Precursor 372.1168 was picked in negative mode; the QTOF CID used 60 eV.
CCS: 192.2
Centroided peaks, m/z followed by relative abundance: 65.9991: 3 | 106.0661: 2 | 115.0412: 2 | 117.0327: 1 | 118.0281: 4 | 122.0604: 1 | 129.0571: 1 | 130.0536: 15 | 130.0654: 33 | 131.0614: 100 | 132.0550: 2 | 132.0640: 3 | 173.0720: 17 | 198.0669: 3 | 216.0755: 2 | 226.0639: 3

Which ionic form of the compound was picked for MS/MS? [M-H]-. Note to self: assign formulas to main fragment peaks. 173.0720 C10H9N2O-; 131.0614 C8H7N2-; 130.0536 C8H6N2-; 118.0281 C7H4NO-; 65.9991 C3NO-. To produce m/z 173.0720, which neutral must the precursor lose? C9H7F2NO2. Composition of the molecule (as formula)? C19H17F2N3O3. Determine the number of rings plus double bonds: 12. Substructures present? amide; benzene ring; pyrazole. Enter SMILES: Cc1ccc(-n2[nH]c(C(=O)NCc3ccccc3OC(F)F)cc2=O)cc1.
